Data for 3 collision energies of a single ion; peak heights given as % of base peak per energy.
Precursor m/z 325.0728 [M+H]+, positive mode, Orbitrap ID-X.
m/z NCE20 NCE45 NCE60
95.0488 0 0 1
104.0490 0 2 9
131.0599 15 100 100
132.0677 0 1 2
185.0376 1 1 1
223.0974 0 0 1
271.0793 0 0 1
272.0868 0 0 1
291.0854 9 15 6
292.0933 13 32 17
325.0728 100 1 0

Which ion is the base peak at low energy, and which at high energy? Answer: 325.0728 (C14H12F3N4S+) and 131.0599 (C8H7N2+), respectively.
FRAGMENTS: 131.0599 C8H7N2+
FORMULA: C14H11F3N4S
SMILES: Cc1cc(C(F)(F)F)nc(SCc2nc3ccccc3[nH]2)n1
